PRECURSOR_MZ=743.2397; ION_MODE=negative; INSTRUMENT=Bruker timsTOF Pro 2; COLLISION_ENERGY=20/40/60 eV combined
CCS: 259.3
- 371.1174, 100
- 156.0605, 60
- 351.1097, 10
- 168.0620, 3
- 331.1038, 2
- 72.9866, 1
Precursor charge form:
[2M-H]-
Monoisotopic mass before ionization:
372.1232
Top-ranked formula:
C16H19F3N4OS
Ion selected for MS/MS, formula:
C32H37F6N8O2S2-
Degrees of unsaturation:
8
Proposed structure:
C(c1ccccc1)C(NC(=O)Nc1nnc(C(C)(C)C)s1)C(F)(F)F
